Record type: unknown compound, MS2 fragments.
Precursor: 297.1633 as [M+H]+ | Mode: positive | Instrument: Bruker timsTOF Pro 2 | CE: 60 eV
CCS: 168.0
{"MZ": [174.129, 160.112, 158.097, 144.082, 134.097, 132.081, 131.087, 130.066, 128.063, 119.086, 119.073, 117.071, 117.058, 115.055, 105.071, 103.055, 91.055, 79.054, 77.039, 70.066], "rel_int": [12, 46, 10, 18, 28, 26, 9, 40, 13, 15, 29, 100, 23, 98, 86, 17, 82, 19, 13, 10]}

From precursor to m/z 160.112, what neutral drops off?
C4H11NO2S
Composition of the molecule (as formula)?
C15H24N2O2S
Rings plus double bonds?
5
Q: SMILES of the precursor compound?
CCCS(=O)(=O)NCC(C)N1CCc2ccccc2C1
Substance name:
N-[2-(1,2,3,4-tetrahydroisoquinolin-2-yl)propyl]propane-1-sulfonamide
